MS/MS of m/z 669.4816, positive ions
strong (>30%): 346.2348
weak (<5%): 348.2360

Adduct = [2M+Na]+
Formula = C19H33NO3
Rdbe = 4
Instrument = Bruker timsTOF Pro 2
Collision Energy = stepped 20/40/60 eV
Ccs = 261.1
